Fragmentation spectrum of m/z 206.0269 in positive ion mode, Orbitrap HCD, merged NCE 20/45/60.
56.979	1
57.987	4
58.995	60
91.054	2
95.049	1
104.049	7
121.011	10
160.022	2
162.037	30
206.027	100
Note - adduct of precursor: [M+H]+. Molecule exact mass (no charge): 205.0197. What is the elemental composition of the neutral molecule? C10H7NO2S. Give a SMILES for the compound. c1(-c2ncc(C(=O)O)s2)ccccc1.
